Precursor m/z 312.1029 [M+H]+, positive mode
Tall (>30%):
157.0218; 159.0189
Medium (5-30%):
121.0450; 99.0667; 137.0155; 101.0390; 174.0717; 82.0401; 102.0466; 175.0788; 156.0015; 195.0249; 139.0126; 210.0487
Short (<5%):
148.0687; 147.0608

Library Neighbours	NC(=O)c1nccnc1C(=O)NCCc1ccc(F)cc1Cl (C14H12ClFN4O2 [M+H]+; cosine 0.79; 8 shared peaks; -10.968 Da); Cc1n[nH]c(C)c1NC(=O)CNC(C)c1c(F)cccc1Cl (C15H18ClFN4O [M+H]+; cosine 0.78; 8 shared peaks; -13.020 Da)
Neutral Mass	311.0949
Candidate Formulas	C13H15ClFN5O (+2.3 ppm), C10H13N7O5 (-7.0 ppm), C11H17N7S2 (-9.8 ppm); 47 CHNOPSFCl formulas within 10 ppm
Formula	C13H15ClFN5O
Rdbe	8
Groups	urea; benzene ring; aryl fluoride; aryl chloride
Smiles	CNC(=O)NCc1cn(C(C)c2cccc(Cl)c2F)nn1
Instrument	Bruker timsTOF Pro 2
Collision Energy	40 eV
Ccs	171.0
